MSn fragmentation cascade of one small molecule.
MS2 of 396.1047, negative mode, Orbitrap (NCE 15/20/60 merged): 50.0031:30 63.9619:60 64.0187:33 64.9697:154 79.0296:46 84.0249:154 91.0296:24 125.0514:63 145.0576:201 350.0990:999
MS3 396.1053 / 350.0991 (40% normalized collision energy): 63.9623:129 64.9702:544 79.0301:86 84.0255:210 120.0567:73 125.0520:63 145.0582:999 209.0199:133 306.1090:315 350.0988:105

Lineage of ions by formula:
C14H20F2N3O6S-, minus CH2O2 gives C13H18F2N3O4S-
Question: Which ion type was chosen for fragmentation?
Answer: [M+HCOO]-
Question: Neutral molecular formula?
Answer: C13H19F2N3O4S
Question: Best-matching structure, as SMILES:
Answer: Cc1nn(C)c(S(=O)(=O)N2CCCC(CC(=O)O)C2)c1C(F)F
